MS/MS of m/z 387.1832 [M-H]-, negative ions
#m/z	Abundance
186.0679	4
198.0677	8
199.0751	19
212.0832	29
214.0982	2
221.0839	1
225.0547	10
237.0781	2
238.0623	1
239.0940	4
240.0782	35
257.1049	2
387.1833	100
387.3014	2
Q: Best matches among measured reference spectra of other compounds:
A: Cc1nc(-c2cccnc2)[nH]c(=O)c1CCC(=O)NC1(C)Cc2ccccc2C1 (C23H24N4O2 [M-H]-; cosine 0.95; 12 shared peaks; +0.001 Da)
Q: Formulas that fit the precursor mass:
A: C23H24N4O2 (+1.4 ppm), C20H25FN4O3 (-1.5 ppm), C22H29ClN2O2 (-3.3 ppm), C28H24N2 (-8.9 ppm); 87 CHNOPSFCl formulas within 10 ppm
Q: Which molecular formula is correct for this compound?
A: C23H24N4O2
Q: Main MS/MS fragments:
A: 240.0782 C13H10N3O2-, 239.0940 C13H11N4O-, 225.0547 C12H7N3O2-, 212.0832 C12H10N3O-, 198.0677 C11H8N3O-, 186.0679 C10H8N3O-
Q: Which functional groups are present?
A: amide, benzene ring, pyridine, pyrimidine
Q: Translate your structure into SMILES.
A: Cc1nc(-c2ccncc2)[nH]c(=O)c1CCC(=O)NC1Cc2ccccc2C1C
Q: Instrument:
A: Bruker timsTOF Pro 2
Q: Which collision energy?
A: stepped 20/40/60 eV
Q: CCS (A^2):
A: 199.5
